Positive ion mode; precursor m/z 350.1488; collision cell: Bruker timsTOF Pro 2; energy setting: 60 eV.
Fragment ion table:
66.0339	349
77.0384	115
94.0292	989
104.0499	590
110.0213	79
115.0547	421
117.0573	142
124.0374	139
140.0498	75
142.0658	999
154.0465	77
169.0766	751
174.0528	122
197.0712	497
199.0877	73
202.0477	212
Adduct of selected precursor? [M+H]+. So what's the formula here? C18H18F3N3O. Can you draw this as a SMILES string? Cc1nc(-c2ccccc2)ncc1C(=O)N(CC(F)(F)F)C1CCC1.
